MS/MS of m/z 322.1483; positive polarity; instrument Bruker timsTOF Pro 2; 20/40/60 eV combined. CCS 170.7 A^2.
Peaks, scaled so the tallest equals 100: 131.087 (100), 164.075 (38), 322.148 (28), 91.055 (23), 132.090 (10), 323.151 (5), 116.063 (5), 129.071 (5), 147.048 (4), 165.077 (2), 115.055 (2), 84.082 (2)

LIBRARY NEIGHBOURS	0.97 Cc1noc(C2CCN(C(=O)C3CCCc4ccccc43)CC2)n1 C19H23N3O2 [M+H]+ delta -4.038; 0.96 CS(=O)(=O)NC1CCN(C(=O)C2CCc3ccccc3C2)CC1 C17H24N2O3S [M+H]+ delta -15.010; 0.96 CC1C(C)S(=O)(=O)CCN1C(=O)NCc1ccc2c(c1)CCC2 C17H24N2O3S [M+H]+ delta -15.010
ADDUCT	[M+H]+
NEUTRAL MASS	321.1399
FORMULA	C17H23NO3S
FRAGMENTS	164.075 C6H14NO2S+; 147.048 C6H11O2S+; 131.087 C10H11+; 129.071 C10H9+; 116.063 C9H8+; 91.055 C7H7+
DIAGNOSTIC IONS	91.055 = benzyl/tropylium
SMILES	CS(=O)(=O)CC1(CNC(=O)C2CCCc3ccccc32)CC1
